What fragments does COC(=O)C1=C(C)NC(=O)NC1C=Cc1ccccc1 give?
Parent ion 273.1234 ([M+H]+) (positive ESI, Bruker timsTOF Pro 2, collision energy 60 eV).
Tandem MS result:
mass_to_charge = [128.062, 127.055, 152.062, 115.055, 91.054, 151.055, 154.067, 77.038];
rel_int = [1.000, 0.480, 0.388, 0.382, 0.106, 0.099, 0.088, 0.081];
Ion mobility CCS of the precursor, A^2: 170.8
